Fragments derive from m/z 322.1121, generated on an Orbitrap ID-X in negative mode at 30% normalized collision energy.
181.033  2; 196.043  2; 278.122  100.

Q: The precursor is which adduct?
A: [M-H]-
Q: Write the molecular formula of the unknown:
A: C16H21NO4S
Q: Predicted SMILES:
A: O=C(O)CC1CCCCN1S(=O)(=O)c1ccc2c(c1)CCC2
